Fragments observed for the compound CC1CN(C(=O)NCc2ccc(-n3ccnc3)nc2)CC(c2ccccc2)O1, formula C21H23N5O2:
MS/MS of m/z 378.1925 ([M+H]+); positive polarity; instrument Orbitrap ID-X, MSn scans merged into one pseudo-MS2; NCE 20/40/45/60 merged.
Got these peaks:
56.0132 / 0.07 (C2H2NO+)
78.0339 / 0.07 (C5H4N+)
105.0448 / 0.07 (C6H5N2+)
105.0573 / 0.06 (C7H7N+)
131.0604 / 0.04 (C8H7N2+)
132.0682 / 0.09 (C8H8N2+)
158.0713 / 0.06 (C9H8N3+)
159.0791 / 0.33 (C9H9N3+)
165.0660 / 0.05
174.0663 / 0.09 (C9H8N3O+)
201.0772 / 1.00 (C10H9N4O+)
378.1920 / 0.12 (C21H24N5O2+)
